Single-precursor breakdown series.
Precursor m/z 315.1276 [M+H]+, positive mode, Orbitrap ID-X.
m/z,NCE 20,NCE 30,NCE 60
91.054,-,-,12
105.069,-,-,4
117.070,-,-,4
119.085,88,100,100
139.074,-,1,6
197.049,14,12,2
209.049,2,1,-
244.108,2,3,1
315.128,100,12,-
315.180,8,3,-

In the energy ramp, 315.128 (C16H19N4OS+) starts as the base peak and 119.085 (C9H11+) ends as it.
Question: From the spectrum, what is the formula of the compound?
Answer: C16H18N4OS
Question: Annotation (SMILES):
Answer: Cc1ccc(C)c(CSc2n[nH]c3nc(=O)c(C)c(C)n23)c1
